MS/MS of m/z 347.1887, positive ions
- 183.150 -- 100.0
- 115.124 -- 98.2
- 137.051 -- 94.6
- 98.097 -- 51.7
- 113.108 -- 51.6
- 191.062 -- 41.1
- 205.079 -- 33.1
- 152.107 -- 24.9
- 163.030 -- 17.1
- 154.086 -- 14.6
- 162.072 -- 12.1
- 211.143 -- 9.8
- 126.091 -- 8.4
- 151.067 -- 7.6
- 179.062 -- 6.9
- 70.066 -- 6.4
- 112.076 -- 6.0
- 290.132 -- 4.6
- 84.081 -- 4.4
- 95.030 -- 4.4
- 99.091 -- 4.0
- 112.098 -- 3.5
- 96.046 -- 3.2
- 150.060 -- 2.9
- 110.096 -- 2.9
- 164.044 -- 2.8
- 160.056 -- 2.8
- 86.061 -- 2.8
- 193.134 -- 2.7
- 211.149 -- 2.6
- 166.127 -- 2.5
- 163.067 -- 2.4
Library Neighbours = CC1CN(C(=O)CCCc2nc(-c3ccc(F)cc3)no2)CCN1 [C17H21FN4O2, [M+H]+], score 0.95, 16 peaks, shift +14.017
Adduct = [M+H]+
Neutral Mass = 346.1805
Candidate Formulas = C15H24F2N4O3 (-0.6 ppm), C18H23FN4O2 (+2.7 ppm), C19H32Cl2O (-4.6 ppm), C13H29F2N2O4P (-5.4 ppm), C16H22F4N4 (+9.7 ppm); 44 CHNOPSFCl formulas within 10 ppm
Formula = C18H23FN4O2
Rdbe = 9
Smiles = CC1CN(C(=O)CCCc2nc(-c3ccc(F)cc3)no2)CC(C)N1
Instrument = Bruker timsTOF Pro 2
Collision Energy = 40 eV
Ccs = 175.3
